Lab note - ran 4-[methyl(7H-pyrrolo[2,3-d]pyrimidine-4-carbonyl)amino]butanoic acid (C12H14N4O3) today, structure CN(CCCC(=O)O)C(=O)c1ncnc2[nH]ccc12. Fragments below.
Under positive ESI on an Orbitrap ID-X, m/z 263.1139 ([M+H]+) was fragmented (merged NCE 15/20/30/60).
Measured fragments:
118.040; 999 "C6H4N3+" / 164.045; 579 / 263.114; 503 "C12H15N4O3+" / 136.050; 228 / 245.103; 96 "C12H13N4O2+" / 201.113; 38 "C11H13N4+" / 64.018; 29 "C4H2N+" / 177.077; 28 "C8H9N4O+" / 128.049; 25
